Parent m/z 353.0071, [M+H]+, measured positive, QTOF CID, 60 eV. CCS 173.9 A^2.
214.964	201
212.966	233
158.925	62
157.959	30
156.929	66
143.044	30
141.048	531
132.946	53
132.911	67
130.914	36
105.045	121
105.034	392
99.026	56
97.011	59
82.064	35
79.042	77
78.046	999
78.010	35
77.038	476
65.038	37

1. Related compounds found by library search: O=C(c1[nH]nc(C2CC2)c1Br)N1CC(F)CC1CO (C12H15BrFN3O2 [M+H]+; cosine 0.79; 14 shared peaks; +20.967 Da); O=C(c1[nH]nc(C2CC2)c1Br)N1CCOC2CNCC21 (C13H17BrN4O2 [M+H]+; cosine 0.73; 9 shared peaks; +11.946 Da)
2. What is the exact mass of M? 351.9993
3. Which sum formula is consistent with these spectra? C13H13BrN4OS
4. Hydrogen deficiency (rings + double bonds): 9
5. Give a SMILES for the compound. C1CC1c1n[nH]c(C(=O)Nc2nc3c(s2)CCC3)c1Br
